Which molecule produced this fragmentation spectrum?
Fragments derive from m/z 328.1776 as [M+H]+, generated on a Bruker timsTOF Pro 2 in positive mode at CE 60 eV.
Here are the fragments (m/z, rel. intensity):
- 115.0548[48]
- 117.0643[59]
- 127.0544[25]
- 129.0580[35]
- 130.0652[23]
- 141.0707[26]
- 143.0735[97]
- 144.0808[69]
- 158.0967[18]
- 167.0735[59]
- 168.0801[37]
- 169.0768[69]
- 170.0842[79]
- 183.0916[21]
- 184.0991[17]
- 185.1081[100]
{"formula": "C17H21N5O2", "smiles": "Cc1cc(C)n(-c2ccccc2CNC(=O)N2CCNC(=O)C2)n1"}
